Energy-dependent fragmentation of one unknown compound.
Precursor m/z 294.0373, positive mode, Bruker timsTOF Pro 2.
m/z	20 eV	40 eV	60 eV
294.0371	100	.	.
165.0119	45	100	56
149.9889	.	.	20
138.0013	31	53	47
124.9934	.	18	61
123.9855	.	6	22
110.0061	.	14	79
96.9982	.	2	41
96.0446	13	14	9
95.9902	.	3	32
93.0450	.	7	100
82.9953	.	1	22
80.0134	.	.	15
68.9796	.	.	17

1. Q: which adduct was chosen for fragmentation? [M+H]+
2. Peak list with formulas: 165.0119 C7H5N2OS+; 149.9889 C6H2N2OS+; 110.0061 C5H4NS+; 96.9982 C4H3NS+; 96.0446 C5H6NO+; 95.9902 C4H2NS+; 80.0134 C4H2NO+
3. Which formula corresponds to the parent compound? C12H11N3O2S2
4. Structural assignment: Cc1cc(CSc2nc3sccc3c(=O)n2C)no1
